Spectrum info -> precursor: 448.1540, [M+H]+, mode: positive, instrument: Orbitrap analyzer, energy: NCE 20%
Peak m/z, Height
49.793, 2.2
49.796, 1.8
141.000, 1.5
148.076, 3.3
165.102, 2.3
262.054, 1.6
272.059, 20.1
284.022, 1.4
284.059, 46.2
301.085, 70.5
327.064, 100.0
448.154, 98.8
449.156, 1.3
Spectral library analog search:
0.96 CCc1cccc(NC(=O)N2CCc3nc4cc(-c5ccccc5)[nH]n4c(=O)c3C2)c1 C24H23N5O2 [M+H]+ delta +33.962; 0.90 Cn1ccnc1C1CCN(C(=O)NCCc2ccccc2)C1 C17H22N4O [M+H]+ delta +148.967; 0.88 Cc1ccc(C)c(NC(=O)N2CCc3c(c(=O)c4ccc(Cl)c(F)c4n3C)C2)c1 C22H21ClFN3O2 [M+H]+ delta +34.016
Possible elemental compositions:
C21H22F5NO4 (-0.4 ppm), C24H22ClN5O2 (+1.2 ppm), C10H26Cl2F3N9O3 (-4.6 ppm), C27H20F3NO2 (+4.7 ppm); 109 CHNOPSFCl formulas within 5 ppm
What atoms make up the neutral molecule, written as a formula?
C24H22ClN5O2
Fragment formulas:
327.064 C16H12ClN4O2+; 301.085 C15H14ClN4O+; 284.059 C15H11ClN3O+
Proposed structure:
CCc1ccc(NC(=O)N2CCc3nc4cc(-c5ccccc5Cl)[nH]n4c(=O)c3C2)cc1
